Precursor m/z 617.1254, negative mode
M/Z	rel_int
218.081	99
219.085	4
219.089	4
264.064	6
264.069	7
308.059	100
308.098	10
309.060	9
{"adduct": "[2M-H]-", "formula": "C14H15NO5S", "fragments": "308.059 C14H14NO5S-, 264.069 C13H14NO3S-, 218.081 C12H12NO3-", "smiles": "O=C(NC1(C(=O)O)CCSC1)c1cccc2c1OCCO2", "name": "3-(2,3-dihydro-1,4-benzodioxine-5-amido)thiolane-3-carboxylic acid", "instrument": "Bruker timsTOF Pro 2", "collision_energy": "40 eV", "ccs": "228.6"}
